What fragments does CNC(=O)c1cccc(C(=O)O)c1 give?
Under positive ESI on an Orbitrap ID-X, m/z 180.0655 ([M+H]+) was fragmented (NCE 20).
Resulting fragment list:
strong (>30%): 149.023 [C8H5O3+] 180.065 [C9H10NO3+]
medium (5-30%): 58.028 [C2H4NO+] 79.054 [C6H7+] 123.044 [C7H7O2+]
weak (<5%): 105.033 [C7H5O+]
